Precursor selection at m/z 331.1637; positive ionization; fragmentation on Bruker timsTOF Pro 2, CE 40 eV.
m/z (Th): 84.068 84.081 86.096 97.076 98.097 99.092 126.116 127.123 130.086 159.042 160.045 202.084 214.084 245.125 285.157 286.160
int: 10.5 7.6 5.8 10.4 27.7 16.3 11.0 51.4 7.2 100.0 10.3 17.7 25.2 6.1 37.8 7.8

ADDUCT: [M+H]+
FORMULA: C16H21F3N2O2
GROUPS: carboxylic acid; tertiary amine; benzene ring; piperazine; trifluoromethyl
SMILES: O=C(O)C(CC)N1CCN(Cc2cccc(C(F)(F)F)c2)CC1
